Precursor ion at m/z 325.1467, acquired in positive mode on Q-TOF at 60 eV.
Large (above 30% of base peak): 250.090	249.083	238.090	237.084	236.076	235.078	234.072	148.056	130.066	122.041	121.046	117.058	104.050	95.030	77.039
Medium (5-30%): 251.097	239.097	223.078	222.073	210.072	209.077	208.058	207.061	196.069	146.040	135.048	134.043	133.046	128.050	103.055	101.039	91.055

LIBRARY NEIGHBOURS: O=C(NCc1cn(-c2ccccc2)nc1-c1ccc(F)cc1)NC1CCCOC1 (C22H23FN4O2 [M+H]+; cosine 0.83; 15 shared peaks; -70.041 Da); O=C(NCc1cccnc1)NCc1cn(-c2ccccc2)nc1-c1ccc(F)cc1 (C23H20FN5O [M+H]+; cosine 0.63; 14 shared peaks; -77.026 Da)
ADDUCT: [M+H]+
CANDIDATE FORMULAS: C18H17FN4O (+2.4 ppm), C10H18F6N4O (+2.9 ppm), C19H26Cl2 (-5.3 ppm), C15H23F3O2S (+7.2 ppm), C9H21ClN8O3 (-9.5 ppm); 43 CHNOPSFCl formulas within 10 ppm
FORMULA: C18H17FN4O
SMILES: CNC(=O)NCc1cn(-c2ccccc2)nc1-c1ccc(F)cc1
